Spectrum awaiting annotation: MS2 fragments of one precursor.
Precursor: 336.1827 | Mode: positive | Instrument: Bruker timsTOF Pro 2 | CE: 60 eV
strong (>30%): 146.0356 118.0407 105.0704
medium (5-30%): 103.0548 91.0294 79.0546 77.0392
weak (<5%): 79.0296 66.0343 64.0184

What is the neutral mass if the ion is [M+H]+? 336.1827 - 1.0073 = 335.1754 Da.
Searched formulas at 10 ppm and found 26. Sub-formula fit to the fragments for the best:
C16H22FN5O2 -1.0 ppm, 100%
C19H21N5O +2.4 ppm, 100%
C17H26N3O2P -2.5 ppm, 100%
C18H26ClN3O -3.0 ppm, 100%
C16H25N5OS -7.6 ppm, 100%
Result: C19H21N5O (+2.4 ppm, RDBE 12). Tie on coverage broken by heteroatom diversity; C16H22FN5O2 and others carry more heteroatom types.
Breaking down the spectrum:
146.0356 C7H4N3O+, loss of C12H18N2
118.0407 C6H4N3+, loss of C13H18N2O
105.0704 C8H9+, loss of C11H13N5O
103.0548 C8H7+, loss of C11H15N5O
91.0294 C5H3N2+, loss of C14H19N3O
79.0546 C6H7+, loss of C13H15N5O
77.0392 C6H5+, loss of C13H17N5O; phenyl
The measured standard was 1-[(2-methylphenyl)methyl]-4-{pyrazolo[1,5-a]pyrimidine-3-carbonyl}piperazine (C19H21N5O), SMILES C1CN(C(=O)c2cnn3cccnc23)CCN1Cc1ccccc1C.
